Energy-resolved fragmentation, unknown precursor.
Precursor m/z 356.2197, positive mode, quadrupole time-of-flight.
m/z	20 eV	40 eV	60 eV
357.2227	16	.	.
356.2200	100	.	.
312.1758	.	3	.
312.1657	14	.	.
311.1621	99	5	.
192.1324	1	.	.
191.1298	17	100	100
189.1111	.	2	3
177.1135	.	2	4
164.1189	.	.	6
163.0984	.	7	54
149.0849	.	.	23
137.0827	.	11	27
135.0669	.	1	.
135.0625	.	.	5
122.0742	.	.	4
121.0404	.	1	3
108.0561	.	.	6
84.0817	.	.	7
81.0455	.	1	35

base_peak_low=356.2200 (C18H26N7O+); base_peak_high=191.1298 (C10H15N4+)
adduct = [M+H]+
fragments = 311.1621 C16H19N6O+; 191.1298 C10H15N4+; 137.0827 C6H9N4+; 81.0455 C4H5N2+
formula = C18H25N7O
name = N,N-dimethyl-6-[({1-[6-(methylamino)pyrimidin-4-yl]pyrrolidin-2-yl}methyl)amino]pyridine-3-carboxamide
smiles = CNc1cc(N2CCCC2CNc2ccc(C(=O)N(C)C)cn2)ncn1
